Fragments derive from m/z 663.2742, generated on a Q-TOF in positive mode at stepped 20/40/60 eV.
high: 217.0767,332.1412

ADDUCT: [2M+H]+
FORMULA: C17H18FN3O3
FRAGMENTS: 217.0767 C12H10FN2O+
RDBE: 10
SMILES: Cc1cc(C)n(-c2ccc(C(=O)N(CC(=O)O)C3CC3)cc2F)n1
